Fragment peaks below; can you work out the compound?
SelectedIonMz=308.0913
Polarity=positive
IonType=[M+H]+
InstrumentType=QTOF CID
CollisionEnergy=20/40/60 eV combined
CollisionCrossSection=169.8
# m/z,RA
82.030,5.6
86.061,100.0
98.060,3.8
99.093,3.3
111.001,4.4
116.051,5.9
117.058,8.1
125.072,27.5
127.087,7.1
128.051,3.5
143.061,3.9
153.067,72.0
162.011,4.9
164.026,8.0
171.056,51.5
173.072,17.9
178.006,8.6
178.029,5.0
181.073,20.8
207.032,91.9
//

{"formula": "C13H14ClN5O2", "smiles": "CN(C)C(=O)Cn1cc(C(=O)Nc2cccc(Cl)c2)nn1"}
